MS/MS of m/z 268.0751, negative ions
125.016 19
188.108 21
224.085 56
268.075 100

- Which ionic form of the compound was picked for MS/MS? [M-H]-
- Neutral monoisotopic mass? 269.0819
- What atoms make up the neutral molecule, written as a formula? C13H16ClNO3
- Identify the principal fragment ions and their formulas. 224.085 C12H15ClNO-; 188.108 C12H14NO-; 125.016 C7H6Cl-
- Losses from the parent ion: CO2 (carbon dioxide) to 224.085
- Substructures: carboxylic acid, amide, benzene ring, aryl chloride
- Structure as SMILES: Cc1c(Cl)cccc1C(=O)NC(C(=O)O)C(C)C
- Substance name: (2S)-2-[(3-chloro-2-methylphenyl)formamido]-3-methylbutanoic acid
- Instrument: Bruker timsTOF Pro 2
- Which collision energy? stepped 20/40/60 eV
- Collision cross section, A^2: 164.8
